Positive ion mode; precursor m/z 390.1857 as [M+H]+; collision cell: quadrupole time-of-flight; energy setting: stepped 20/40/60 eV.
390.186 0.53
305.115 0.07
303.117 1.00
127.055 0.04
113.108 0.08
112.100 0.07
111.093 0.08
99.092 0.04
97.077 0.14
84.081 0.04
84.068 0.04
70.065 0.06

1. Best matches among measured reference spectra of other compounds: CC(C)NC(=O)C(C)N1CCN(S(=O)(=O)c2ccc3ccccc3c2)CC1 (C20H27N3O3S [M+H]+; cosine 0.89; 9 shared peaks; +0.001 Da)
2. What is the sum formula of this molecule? C20H27N3O3S
3. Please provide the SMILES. CCCNC(=O)C(C)N1CCN(S(=O)(=O)c2ccc3ccccc3c2)CC1
